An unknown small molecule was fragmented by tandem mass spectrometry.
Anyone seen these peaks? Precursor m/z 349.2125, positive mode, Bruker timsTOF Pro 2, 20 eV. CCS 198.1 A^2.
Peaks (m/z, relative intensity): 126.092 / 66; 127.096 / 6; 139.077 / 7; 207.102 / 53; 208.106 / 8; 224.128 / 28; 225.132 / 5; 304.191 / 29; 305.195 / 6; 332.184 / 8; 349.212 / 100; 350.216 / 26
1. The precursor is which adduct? [M+H]+
2. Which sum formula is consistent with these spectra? C19H28N2O4
3. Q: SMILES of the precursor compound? CCCOc1ccc(C(=O)NC2CCC(C(N)=O)CC2)cc1OCC
